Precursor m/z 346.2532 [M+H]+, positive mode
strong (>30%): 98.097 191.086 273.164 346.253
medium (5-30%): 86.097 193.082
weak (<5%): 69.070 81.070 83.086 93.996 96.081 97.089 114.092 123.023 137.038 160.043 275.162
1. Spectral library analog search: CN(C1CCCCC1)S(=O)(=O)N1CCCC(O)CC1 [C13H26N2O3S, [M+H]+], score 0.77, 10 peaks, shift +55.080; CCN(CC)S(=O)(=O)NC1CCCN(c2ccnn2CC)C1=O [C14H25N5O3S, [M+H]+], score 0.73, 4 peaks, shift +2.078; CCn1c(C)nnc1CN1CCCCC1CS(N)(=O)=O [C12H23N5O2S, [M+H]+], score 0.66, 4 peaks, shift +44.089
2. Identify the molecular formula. C17H35N3O2S
3. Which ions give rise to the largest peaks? 273.164 C13H25N2O2S+; 98.097 C6H12N+; 86.097 C5H12N+
4. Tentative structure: S(=O)(=O)(N1CCC(CN(CC)CC)CC1)N(C)C1CCCCC1
5. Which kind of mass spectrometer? Bruker timsTOF Pro 2
6. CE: stepped 20/40/60 eV
7. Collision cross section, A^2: 182.6
